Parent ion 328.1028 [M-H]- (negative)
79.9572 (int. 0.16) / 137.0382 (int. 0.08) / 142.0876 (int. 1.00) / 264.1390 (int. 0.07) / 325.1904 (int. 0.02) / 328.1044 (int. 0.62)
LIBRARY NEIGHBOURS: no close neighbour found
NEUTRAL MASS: 329.1097
CANDIDATE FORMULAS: C15H20FNO4S (+1.1 ppm), C14H18F2N3O2P (-1.2 ppm), C10H24ClN5OS2 (-3.0 ppm), C15H21ClFN3S (-8.5 ppm), C8H21ClN7O3P (-9.5 ppm); 53 CHNOPSFCl formulas within 10 ppm
FORMULA: C15H20FNO4S
FRAGMENTS: 142.0876 C7H12NO2-; 79.9572 O3S-
SMILES: Cc1ccc(CS(=O)(=O)N2CCCC(CC(=O)O)C2)cc1F
INSTRUMENT: Bruker timsTOF Pro 2
COLLISION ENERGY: 20/40/60 eV combined
CCS: 180.9
